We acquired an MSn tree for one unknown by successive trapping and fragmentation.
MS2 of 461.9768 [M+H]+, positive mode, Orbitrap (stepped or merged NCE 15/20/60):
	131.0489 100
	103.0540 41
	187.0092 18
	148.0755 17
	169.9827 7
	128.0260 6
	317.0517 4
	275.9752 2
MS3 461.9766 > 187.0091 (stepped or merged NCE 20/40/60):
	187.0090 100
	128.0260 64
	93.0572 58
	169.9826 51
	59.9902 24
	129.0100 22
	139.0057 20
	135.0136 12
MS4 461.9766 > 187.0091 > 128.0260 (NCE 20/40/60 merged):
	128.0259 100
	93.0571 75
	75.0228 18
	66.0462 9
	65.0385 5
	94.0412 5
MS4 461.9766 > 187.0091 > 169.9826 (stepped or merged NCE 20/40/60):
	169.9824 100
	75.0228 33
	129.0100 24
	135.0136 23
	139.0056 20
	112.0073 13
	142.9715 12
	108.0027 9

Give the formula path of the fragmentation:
C18H16Cl4N3OS+ -(C11H8Cl3NO)-> C7H8ClN2S+ -(CHNS)-> C6H7ClN+
C18H16Cl4N3OS+ -(C11H8Cl3NO)-> C7H8ClN2S+ -(H3N)-> C7H5ClNS+
- Formula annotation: C18H15Cl4N3OS
- Structure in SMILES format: O=C(C=Cc1ccccc1)NC(NC(=S)Nc1ccc(Cl)cc1)C(Cl)(Cl)Cl
